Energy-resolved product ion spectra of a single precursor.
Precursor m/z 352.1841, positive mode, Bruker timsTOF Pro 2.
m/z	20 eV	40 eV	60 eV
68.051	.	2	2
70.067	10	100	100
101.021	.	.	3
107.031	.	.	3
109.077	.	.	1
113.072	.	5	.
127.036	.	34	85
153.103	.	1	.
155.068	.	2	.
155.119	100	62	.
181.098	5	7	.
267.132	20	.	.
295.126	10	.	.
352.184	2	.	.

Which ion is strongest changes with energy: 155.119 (C8H15N2O+) at the low end, 70.067 (C4H8N+) at the high end.
Question: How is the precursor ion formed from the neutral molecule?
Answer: [M+H]+
Question: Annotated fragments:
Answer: 267.132 C14H17F2N2O+, 155.119 C8H15N2O+, 127.036 C7H5F2+, 70.067 C4H8N+
Question: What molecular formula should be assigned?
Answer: C18H23F2N3O2
Question: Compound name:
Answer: N2-cyclopropyl-N1-[1-(2,5-difluorophenyl)propyl]pyrrolidine-1,2-dicarboxamide
Question: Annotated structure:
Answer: CCC(NC(=O)N1CCCC1C(=O)NC1CC1)c1cc(F)ccc1F
